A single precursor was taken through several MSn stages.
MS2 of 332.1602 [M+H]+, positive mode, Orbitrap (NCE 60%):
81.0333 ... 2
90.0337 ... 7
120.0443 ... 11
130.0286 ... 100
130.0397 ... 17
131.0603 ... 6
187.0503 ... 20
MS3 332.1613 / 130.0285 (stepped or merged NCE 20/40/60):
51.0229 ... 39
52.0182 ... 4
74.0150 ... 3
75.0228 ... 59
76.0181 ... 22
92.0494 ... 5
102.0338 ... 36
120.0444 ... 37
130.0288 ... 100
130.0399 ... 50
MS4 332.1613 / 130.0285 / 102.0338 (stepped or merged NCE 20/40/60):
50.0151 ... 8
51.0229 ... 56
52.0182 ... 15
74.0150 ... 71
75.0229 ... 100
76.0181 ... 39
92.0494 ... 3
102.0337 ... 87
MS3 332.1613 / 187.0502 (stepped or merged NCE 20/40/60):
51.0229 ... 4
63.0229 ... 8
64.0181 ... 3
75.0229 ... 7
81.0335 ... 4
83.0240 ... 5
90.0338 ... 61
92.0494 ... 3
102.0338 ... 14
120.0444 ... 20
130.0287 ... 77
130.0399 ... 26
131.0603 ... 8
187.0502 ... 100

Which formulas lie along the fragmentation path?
C17H22N3O4+, minus C9H18N2O3 gives C8H4NO+, minus CO gives C7H4N+
C17H22N3O4+, minus C7H15NO2 gives C10H7N2O2+
formula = C17H21N3O4
smiles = COCC1(O)CCN(C(=O)c2ccccc2-c2nc(C)no2)CC1
